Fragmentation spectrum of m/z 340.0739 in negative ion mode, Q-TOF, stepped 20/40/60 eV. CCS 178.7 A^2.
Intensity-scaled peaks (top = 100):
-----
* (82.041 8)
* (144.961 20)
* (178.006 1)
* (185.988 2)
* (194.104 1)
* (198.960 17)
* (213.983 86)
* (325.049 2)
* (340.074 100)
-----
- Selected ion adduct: [M-H]-
- What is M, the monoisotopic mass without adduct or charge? 341.0810
- Parent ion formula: C14H16Cl2N5O-
- Fragmentation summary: 213.983 C9H6Cl2NO-; 144.961 C6H3Cl2-; 82.041 C3H4N3-
- Annotate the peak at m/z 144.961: C6H3Cl2-
- What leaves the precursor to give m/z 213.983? C5H10N4
- Based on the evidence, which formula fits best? C14H17Cl2N5O
- rdbe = 8
- Which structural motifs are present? urea; benzene ring; aryl chloride
- Structure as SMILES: c1(Cl)cc(C(C)NC(=O)N(C)Cc2ncnn2C)ccc1Cl
